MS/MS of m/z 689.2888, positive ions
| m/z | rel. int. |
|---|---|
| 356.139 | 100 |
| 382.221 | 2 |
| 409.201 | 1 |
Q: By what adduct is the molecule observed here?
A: [2M+Na]+
Q: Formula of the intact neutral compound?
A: C17H20FN3O3
Q: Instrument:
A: Bruker timsTOF Pro 2
Q: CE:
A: 20 eV
Q: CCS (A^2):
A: 254.4
